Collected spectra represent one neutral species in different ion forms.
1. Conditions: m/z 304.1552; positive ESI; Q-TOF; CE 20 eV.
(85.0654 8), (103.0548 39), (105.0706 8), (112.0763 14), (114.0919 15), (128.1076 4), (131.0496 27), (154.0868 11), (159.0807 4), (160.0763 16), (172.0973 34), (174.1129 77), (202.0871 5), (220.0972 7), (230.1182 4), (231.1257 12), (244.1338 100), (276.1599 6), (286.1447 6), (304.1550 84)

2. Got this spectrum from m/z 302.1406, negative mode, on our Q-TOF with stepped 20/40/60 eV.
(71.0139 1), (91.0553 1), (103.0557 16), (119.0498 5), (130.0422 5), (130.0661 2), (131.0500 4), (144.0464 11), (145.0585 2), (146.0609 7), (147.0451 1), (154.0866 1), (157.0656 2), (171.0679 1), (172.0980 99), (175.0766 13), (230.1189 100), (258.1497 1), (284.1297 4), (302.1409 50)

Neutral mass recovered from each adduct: 303.1479 from 304.1552 as [M+H]+; 303.1479 from 302.1406 as [M-H]-.
Question: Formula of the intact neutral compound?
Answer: C17H21NO4
Question: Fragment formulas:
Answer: from the [M+H]+ precursor, 244.1338 C15H18NO2+, 174.1129 C8H16NO3+, 172.0973 C8H14NO3+, 131.0496 C9H7O+, 103.0548 C8H7+
Question: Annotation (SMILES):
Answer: O=C(O)CCN(CC1CCCO1)C(=O)C1Cc2ccccc21
Question: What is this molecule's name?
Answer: 3-(1-{bicyclo[4.2.0]octa-1,3,5-trien-7-yl}-N-[(oxolan-2-yl)methyl]formamido)propanoic acid
